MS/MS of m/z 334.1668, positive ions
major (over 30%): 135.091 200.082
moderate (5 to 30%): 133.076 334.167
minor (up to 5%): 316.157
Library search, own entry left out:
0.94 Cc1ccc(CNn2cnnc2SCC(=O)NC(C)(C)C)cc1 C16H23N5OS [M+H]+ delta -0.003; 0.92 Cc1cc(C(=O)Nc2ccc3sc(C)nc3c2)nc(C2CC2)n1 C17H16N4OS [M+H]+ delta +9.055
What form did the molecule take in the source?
[M+H]+
Molecular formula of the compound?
C19H19N5O
Assign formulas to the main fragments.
316.157 C19H18N5+, 200.082 C11H10N3O+, 135.091 C8H11N2+, 133.076 C8H9N2+
Candidate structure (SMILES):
Cc1cc(NC(=O)c2ncnc3c2CCCC3)n(-c2ccccc2)n1
Instrument:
Orbitrap ID-X
CE:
45% (normalized)
